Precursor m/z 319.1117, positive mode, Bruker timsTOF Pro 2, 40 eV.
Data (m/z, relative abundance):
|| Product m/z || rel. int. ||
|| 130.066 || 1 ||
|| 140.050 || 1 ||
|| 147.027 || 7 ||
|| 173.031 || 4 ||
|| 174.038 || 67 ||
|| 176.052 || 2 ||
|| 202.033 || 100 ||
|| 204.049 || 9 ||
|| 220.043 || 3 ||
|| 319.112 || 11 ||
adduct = [M+H]+
formula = C16H18N2O3S
smiles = Cc1nc(-c2ccsc2)ccc1C(=O)N1CC(O)CC1CO
